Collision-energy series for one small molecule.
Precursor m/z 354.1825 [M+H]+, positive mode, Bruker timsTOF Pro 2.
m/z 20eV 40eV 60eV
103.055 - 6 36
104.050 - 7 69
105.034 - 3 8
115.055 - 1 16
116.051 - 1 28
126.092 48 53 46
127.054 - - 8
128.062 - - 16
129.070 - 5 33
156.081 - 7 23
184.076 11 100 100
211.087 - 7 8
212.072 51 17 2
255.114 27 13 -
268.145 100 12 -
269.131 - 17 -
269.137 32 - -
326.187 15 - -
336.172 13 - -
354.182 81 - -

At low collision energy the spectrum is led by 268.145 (C16H18N3O+); at high energy, 184.076 (C12H10NO+) takes over.
{"fragments": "336.172 C20H22N3O2+; 326.187 C19H24N3O2+; 269.131 C16H17N2O2+; 268.145 C16H18N3O+; 255.114 C15H15N2O2+; 212.072 C13H10NO2+; 184.076 C12H10NO+; 156.081 C11H10N+", "formula": "C20H23N3O3", "smiles": "o1c(-c2ccccc2)nc(C(=O)N2CCN(C)C(=O)C2(C)C)c1C1CC1", "name": "4-(5-cyclopropyl-2-phenyl-1,3-oxazole-4-carbonyl)-1,3,3-trimethylpiperazin-2-one"}
